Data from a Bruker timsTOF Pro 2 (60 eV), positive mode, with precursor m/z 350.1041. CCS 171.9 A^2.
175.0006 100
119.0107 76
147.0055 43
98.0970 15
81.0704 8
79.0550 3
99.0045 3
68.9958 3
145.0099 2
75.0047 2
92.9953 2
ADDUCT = [M+H]+
FORMULA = C15H18F3NO3S
SMILES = CCS(=O)C1CCCCC1NC(=O)c1cc(F)c(F)c(O)c1F
